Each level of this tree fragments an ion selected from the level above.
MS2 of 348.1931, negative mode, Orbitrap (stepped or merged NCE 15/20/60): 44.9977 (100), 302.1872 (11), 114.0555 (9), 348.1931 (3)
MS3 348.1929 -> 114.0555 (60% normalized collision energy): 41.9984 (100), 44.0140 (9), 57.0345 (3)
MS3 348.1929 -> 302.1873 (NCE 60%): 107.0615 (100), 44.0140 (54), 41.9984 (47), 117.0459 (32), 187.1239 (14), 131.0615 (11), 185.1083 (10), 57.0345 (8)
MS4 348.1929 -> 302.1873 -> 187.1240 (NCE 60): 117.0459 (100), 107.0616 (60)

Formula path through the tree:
C18H26N3O4- -(C13H18N2O2)-> C5H8NO2-
C18H26N3O4- -(CH2O2)-> C17H24N3O2- -(C5H9NO2)-> C12H15N2-
Q: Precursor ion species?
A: [M+HCOO]-
Q: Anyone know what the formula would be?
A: C17H25N3O2
Q: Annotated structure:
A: CC(O)CCNC(=O)Nc1ccccc1N1CC2CCC1C2
